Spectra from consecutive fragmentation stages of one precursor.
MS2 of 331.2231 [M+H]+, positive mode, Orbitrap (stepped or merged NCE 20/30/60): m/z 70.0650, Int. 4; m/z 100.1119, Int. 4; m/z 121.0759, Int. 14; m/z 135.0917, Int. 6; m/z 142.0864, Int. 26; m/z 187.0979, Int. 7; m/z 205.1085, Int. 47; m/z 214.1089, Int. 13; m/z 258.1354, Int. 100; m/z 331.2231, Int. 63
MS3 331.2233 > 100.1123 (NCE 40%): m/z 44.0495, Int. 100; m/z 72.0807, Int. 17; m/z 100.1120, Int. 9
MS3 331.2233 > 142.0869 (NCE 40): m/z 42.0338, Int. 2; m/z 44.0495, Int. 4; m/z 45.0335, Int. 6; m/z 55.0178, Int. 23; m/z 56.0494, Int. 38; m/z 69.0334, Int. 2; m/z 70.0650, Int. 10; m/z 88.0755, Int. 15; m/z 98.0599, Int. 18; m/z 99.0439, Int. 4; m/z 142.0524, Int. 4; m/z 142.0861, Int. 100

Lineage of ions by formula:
C17H27N6O+ -(C11H13N5O)-> C6H14N+
Formula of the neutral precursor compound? C17H26N6O. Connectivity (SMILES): CCN(CC)CCNC(=O)c1cc(N2CCCC2)n2nccc2n1. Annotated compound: N-[2-(DIETHYLAMINO)ETHYL]-7-(PYRROLIDIN-1-YL)PYRAZOLO[1,5-A]PYRIMIDINE-5-CARBOXAMIDE.
